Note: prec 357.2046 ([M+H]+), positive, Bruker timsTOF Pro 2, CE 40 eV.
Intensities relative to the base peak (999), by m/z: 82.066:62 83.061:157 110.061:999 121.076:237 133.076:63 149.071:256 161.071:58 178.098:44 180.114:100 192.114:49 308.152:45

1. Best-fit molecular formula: C18H24N6O2
2. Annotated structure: n1c(C)c(C)nc(C)c1C(=O)NCC1CC(=O)N(C)C1c1nccn1C
